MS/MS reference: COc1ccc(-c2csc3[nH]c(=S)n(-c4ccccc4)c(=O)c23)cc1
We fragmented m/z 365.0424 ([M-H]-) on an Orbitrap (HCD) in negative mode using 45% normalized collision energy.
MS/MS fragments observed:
**LARGE (above 30% of base peak)** 230.9812
**MEDIUM (5-30%)** 350.0188 [C18H10N2O2S2-]	246.0047	290.0517	365.0423 [C19H13N2O2S2-]	57.9751	229.0434	109.0112
**SMALL (below 5%)** 229.9737	305.0748	215.0043	186.0010
